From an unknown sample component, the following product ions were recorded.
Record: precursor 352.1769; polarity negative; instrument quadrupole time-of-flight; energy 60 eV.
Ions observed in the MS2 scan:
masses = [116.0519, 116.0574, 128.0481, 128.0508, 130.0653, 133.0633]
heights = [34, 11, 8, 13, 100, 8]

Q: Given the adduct [M+HCOO]-, what is the neutral mass? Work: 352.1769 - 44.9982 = 307.1787 Da.
Candidates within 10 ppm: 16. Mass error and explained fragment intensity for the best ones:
C17H25NO4 +1.1 ppm, 89%
C18H21N5 -3.3 ppm, 100%
C15H22FN5O -7.0 ppm, 100%
C17H26ClN3 -9.2 ppm, 100%
C13H21N7O2 +9.8 ppm, 100%
Result: C18H21N5 (-3.3 ppm, RDBE 11). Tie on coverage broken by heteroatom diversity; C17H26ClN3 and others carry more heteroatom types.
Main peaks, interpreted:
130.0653 C9H8N-, loss of C10H14N4O2
128.0508 C9H6N-, loss of C10H16N4O2
116.0519 C8H6N-, loss of C11H16N4O2
Cleavage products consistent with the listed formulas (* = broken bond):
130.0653 *CNc1cccc(C#C)c1
128.0508 *CNc1cccc(C#C)c1
116.0519 *Nc1cccc(C#C)c1
In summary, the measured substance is C#Cc1cccc(NCc2cnc(N3CCN(C)CC3)nc2)c1, of composition C18H21N5.
